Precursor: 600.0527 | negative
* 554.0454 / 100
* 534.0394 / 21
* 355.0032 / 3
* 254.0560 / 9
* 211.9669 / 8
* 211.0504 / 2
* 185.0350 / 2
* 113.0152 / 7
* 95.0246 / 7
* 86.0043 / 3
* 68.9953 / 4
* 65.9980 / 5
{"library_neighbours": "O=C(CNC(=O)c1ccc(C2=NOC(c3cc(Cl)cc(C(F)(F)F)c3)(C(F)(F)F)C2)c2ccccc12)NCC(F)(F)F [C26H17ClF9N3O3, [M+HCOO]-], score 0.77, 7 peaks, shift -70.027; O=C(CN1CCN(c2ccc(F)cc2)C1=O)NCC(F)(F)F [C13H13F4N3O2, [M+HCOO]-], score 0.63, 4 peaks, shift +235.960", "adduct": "[M+HCOO]-", "formula": "C22H17Cl2F6N3O3", "precursor_ion": "C23H18Cl2F6N3O5-", "class": "Benzene and substituted derivatives / Benzoic acids and derivatives", "groups": "amide; benzene ring; trifluoromethyl; aryl chloride", "smiles": "Cc1cc(C2=NOC(c3cc(Cl)cc(Cl)c3)(C(F)(F)F)C2)ccc1C(=O)NCC(=O)NCC(F)(F)F", "name": "Fluralaner", "instrument": "Orbitrap ID-X, MSn scans merged into one pseudo-MS2", "collision_energy": "stepped or merged NCE 15/20/40/60"}
